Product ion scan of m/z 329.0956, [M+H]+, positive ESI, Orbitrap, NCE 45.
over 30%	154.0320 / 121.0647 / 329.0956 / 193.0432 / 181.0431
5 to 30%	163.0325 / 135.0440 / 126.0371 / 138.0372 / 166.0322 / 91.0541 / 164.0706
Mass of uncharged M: 328.0882. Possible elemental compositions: C17H16N2O3S (+0.5 ppm), C17H13F5O (-1.0 ppm), C16H18ClFO4 (+1.7 ppm), C12H23Cl2N2O2P (+2.8 ppm), C14H14F2N2O5 (+3.8 ppm); 39 CHNOPSFCl formulas within 5 ppm. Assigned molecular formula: C17H16N2O3S. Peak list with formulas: 193.0432 C9H9N2OS+; 181.0431 C8H9N2OS+; 163.0325 C8H7N2S+; 135.0440 C8H7O2+; 121.0647 C8H9O+. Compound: 3-[2-(3-methoxyphenyl)-2-oxoethyl]-5,6-dimethylthieno[2,3-d]pyrimidin-4(3H)-one. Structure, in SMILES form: COc1cccc(C(=O)Cn2cnc3sc(C)c(C)c3c2=O)c1.
